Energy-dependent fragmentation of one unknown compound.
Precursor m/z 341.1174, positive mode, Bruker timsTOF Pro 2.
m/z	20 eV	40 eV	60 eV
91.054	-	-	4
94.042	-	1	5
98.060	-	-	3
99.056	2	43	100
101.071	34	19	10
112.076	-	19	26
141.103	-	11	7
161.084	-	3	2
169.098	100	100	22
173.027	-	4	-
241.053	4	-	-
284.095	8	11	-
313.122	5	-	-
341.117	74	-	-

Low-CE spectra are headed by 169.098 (C8H13N2O2+); high-CE spectra are headed by 99.056 (C4H7N2O+).
adduct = [M+H]+
fragments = 284.095 C13H18NO4S+, 169.098 C8H13N2O2+, 141.103 C7H13N2O+, 112.076 C6H10NO+, 101.071 C4H9N2O+, 99.056 C4H7N2O+
formula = C15H20N2O5S
smiles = CS(=O)(=O)c1ccc(OCCCC(=O)N2CCNC(=O)C2)cc1
name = 4-[4-(4-methanesulfonylphenoxy)butanoyl]piperazin-2-one
